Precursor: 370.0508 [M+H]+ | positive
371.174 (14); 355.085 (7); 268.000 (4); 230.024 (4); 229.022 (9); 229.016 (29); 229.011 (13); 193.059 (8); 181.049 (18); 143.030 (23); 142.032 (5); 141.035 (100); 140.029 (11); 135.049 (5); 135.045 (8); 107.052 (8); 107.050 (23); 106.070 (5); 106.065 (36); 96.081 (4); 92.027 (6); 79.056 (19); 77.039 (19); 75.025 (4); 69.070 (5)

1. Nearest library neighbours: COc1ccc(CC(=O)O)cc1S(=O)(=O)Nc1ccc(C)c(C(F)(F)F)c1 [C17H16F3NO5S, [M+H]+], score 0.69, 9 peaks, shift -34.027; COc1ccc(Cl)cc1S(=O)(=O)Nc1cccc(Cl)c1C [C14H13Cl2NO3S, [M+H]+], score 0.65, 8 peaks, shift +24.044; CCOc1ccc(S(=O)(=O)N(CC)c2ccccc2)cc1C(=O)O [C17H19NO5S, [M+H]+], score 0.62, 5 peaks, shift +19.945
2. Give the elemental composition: C16H16ClNO5S
3. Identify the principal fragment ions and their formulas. 135.045 C8H7O2+; 107.050 C7H7O+; 106.065 C7H8N+; 79.056 C6H7+; 77.039 C6H5+
4. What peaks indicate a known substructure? 77.039 = phenyl
5. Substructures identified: ester; methoxy; aniline nitrogen; sulfonamide; benzene ring; aryl chloride
6. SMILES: COC(=O)COc1ccc(S(=O)(=O)Nc2ccc(Cl)cc2C)cc1
7. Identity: methyl 2-{4-[(4-chloro-2-methylphenyl)sulfamoyl]phenoxy}acetate
8. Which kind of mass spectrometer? Bruker timsTOF Pro 2
9. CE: 20/40/60 eV combined
10. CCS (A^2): 195.6
